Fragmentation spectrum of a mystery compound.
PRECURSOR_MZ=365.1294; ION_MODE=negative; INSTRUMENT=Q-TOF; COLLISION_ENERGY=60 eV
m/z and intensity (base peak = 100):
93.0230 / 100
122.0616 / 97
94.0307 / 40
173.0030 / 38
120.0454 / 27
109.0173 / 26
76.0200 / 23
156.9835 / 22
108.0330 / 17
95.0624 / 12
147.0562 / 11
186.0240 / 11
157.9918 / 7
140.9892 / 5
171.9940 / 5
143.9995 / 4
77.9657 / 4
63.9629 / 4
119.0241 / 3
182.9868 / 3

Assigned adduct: [M-H]-. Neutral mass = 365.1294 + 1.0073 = 366.1367 Da.
10 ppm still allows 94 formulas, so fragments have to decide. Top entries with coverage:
C16H22N4O4S +1.4 ppm, 100%
C13H23FN4O5S -1.8 ppm, 100%
C11H23ClN8O2S +3.7 ppm, 100%
C10H23N8O3PS +4.2 ppm, 100%
Parsimony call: C16H22N4O4S (+1.4 ppm, RDBE 8) beats C13H23FN4O5S, which covers the fragments equally but needs more heteroatom kinds.
With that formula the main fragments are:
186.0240 C7H8NO3S-, loss of C9H13N3O
173.0030 C5H5N2O3S-, loss of C11H16N2O
147.0562 C8H7N2O-, loss of C8H14N2O3S
122.0616 C7H8NO-, loss of C9H13N3O3S
120.0454 C7H6NO-, loss of C9H15N3O3S
108.0330 C5H4N2O-, loss of C11H17N2O3S
95.0624 C5H7N2-, loss of C11H14N2O4S
94.0307 C5H4NO-, loss of C11H17N3O3S
76.0200 C5H2N-, loss of C11H19N3O4S
Observed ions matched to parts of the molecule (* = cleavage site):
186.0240 *S(=O)(=O)c1ccc(OCC)nc1
173.0030 *NS(=O)(=O)c1ccc(O*)nc1
147.0562 *Cn1cc(C2OCCC2*)cn1
122.0616 *c1ccc(OCC)nc1
Final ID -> CCOc1ccc(S(=O)(=O)NC2CCOC2c2cnn(CC)c2)cn1 | C16H22N4O4S
